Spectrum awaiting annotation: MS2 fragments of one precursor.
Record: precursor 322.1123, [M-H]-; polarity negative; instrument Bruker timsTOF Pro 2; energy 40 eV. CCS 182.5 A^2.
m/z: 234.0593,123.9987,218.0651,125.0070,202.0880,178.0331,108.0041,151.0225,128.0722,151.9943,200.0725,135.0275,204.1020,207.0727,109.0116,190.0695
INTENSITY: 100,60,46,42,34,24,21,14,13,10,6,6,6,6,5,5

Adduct [M-H]- -> M = 322.1123 + 1.0073 = 323.1196 Da
45 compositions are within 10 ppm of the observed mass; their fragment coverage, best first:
C16H21NO4S +1.4 ppm, 100%
C10H22N5O3PS +4.6 ppm, 100%
C9H18FN7O3S +6.2 ppm, 100%
Result: C16H21NO4S (+1.4 ppm, RDBE 7). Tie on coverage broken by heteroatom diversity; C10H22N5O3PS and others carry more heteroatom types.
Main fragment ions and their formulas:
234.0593 C12H12NO2S-, loss of C4H8O2
218.0651 C12H12NOS-, loss of C4H8O3
202.0880 C12H12NO2-, loss of C4H8O2S
178.0331 C9H8NOS-, loss of C7H12O3
125.0070 C6H5OS-, loss of C10H15NO3
123.9987 C6H4OS-, loss of C10H16NO3
108.0041 C6H4S-, loss of C10H16NO4
Note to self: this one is CC(C)S(=O)c1ccc(C(=O)N2CCCCC2C(=O)O)cc1, C16H21NO4S.
Isomers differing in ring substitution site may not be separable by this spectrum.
